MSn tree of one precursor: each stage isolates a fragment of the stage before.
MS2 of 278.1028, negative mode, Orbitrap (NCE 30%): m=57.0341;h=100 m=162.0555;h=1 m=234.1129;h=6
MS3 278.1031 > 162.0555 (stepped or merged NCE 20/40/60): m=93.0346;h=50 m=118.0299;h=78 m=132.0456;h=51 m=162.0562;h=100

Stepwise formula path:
C14H16NO5- -(C5H8O3)-> C9H8NO2-
Which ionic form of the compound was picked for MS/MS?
[M-H]-
Formula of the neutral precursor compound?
C14H17NO5
Structure, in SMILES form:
COc1ccccc1C(=O)N1CCOCC1CC(=O)O
